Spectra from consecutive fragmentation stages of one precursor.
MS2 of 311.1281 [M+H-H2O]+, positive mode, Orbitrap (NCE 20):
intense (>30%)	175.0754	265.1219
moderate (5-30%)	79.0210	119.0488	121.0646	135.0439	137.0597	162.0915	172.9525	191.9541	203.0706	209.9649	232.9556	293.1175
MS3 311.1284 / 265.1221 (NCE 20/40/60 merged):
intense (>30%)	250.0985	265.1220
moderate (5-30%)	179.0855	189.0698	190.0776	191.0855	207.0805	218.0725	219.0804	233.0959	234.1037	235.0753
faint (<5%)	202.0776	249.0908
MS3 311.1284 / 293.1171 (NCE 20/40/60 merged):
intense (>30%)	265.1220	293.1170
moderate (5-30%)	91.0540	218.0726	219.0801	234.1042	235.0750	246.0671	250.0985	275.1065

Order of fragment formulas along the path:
C19H19O4+, minus CH2O2 gives C18H17O2+
C19H19O4+, minus H2O gives C19H17O3+
Formula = C19H20O5
Class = Stilbenes
Smiles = O(C)c1ccccc1C(CCC(=O)O)C(=O)c1ccccc1OC
